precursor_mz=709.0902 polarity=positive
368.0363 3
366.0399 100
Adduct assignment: [2M+Na]+
Empirical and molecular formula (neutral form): C12H13F4NO4S
Instrument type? Bruker timsTOF Pro 2
Which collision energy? 40 eV
Collision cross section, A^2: 243.1
